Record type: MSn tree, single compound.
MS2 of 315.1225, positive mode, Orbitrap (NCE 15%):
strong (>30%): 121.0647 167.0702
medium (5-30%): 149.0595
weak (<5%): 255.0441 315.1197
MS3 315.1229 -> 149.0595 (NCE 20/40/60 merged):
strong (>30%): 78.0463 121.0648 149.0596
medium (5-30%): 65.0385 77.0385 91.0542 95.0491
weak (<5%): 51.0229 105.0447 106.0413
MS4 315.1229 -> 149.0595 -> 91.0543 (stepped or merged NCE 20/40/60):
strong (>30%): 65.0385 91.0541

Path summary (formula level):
C18H19O5+ -(C9H10O3)-> C9H9O2+ -(C2H2O2)-> C7H7+
What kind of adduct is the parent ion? [M+H]+. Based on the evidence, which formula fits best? C18H18O5. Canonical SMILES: O=C(Cc1ccc(OC)cc1)OCC(=O)c1ccc(OC)cc1.
